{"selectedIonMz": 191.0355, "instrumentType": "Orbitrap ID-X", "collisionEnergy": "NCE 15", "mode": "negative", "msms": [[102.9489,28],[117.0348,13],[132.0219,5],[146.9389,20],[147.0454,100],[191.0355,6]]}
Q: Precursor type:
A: [M-H]-
Q: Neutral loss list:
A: CO2 (carbon dioxide) to 147.0454
Q: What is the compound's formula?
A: C10H8O4
Q: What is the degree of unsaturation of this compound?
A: 7
Q: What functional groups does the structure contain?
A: carboxylic acid; methoxy; benzene ring; furan
Q: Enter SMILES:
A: COc1c(C(=O)O)oc2ccccc12
Q: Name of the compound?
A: 3-methoxy-1-benzofuran-2-carboxylic acid
